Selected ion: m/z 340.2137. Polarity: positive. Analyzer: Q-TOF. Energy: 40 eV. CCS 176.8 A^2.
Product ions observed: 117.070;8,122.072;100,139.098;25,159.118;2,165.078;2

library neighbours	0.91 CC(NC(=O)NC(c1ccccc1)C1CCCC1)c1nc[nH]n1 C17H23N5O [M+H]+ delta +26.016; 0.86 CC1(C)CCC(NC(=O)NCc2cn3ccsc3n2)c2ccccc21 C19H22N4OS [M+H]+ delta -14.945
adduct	[M+H]+
formula	C19H25N5O
smiles	CC1(CNC(=O)NC2CCCn3ncnc32)CCCc2ccccc21
